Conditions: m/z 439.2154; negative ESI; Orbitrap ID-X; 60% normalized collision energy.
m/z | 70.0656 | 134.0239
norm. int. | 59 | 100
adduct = [M-H]-
candidate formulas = C24H29FN4O3 (+0.7 ppm), C17H37N4O5PS (+1.0 ppm), C19H30ClFN8O (+2.6 ppm); 60 CHNOPSFCl formulas within 5 ppm
formula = C24H29FN4O3
fragments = 70.0656 C4H8N-
groups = lactam; methoxy; tertiary amine; urea; benzene ring; aryl fluoride
name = 4-{1-[(4-FLUOROPHENYL)METHYL]-2-OXOPYRROLIDIN-3-YL}-N-(4-METHOXYPHENYL)-1,4-DIAZEPANE-1-CARBOXAMIDE
smiles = COc1ccc(NC(=O)N2CCCN(C3CCN(Cc4ccc(F)cc4)C3=O)CC2)cc1
